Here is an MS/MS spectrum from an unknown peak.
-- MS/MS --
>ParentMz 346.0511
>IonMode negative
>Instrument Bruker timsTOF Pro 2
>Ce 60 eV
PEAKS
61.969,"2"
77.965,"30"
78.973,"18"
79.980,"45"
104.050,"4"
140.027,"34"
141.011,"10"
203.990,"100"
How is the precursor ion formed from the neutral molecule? [M-H]-. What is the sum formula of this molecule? C14H18ClNO5S. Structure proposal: Cc1ccc(Cl)cc1S(=O)(=O)NCC1(C(=O)O)CCOCC1. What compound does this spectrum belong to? 4-[(5-chloro-2-methylbenzenesulfonamido)methyl]oxane-4-carboxylic acid.
